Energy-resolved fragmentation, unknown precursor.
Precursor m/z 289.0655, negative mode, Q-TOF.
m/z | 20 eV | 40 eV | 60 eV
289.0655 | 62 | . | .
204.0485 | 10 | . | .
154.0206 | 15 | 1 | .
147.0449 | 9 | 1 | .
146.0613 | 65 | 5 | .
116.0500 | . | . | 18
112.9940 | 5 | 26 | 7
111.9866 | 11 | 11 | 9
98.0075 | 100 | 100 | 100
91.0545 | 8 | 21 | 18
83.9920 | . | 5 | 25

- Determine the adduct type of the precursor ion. [M-H]-
- Which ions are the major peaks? 154.0206 C6H6N2OS-, 146.0613 C9H8NO-, 116.0500 C8H6N-, 112.9940 C4H3NOS-, 111.9866 C4H2NOS-, 98.0075 C4H4NS-, 91.0545 C7H7-, 83.9920 C3H2NS-
- Elemental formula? C14H14N2O3S
- Structural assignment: Cc1ncc(C(=O)NC(Cc2ccccc2)C(=O)O)s1
